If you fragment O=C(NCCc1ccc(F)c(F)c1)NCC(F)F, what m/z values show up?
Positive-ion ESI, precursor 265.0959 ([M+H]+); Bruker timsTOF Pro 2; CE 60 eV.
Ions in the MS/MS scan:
tall [> 30 %]: m/z 101.039, 75.024 [C3H4FO+]
medium [5–30 %]: m/z 95.030, 115.036, 91.055, 141.051 [C8H7F2+], 119.030, 121.045, 74.016 [C3H3FO+], 129.045, 139.036, 99.024
short [≤ 5 %]: m/z 114.028 [C6H4F2+], 113.020 [C6H3F2+]
Ion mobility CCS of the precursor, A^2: 151.3
